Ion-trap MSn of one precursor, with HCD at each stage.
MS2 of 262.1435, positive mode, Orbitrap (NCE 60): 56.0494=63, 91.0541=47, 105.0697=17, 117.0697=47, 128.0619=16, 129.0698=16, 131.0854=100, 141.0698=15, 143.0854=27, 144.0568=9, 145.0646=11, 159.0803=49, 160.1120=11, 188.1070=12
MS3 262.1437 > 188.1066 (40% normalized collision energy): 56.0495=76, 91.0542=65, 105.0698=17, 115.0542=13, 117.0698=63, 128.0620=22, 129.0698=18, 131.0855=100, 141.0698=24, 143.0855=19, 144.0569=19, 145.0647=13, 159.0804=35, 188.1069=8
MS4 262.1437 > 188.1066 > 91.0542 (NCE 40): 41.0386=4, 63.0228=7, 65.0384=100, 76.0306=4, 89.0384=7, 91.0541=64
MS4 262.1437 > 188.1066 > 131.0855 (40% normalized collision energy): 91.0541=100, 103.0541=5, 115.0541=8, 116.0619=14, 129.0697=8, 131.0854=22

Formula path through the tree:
C15H20NO3+ -(C3H6O2)-> C12H14NO+ -(C5H7NO)-> C7H7+
C15H20NO3+ -(C3H6O2)-> C12H14NO+ -(C2H3NO)-> C10H11+
Adduct	[M+H]+
Formula	C15H19NO3
Name	Ethyl 2-(2-methyl-5-oxo-3-phenylpyrrolidin-1-yl)acetate
Smiles	CCOC(=O)CN1C(=O)CC(c2ccccc2)C1C
